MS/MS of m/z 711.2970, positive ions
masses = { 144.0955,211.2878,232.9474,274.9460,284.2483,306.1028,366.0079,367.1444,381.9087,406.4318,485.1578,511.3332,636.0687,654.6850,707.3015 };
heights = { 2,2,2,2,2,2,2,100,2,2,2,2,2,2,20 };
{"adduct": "[2M+Na]+", "formula": "C19H21FN2O3", "precursor_ion": "C38H42F2N4NaO6+", "instrument": "Bruker timsTOF Pro 2", "collision_energy": "20 eV", "ccs": "243.3"}
